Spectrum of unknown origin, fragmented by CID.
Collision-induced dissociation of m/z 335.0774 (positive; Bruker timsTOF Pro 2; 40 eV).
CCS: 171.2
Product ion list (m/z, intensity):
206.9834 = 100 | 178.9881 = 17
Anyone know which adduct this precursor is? [M+H]+. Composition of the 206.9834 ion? C8H3ClF3O+. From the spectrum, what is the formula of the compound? C14H14ClF3N2O2. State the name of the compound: (3S,4S)-1-[4-chloro-3-(trifluoromethyl)benzoyl]-4-methylpyrrolidine-3-carboxamide. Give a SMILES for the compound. CC1CN(C(=O)c2ccc(Cl)c(C(F)(F)F)c2)CC1C(N)=O.
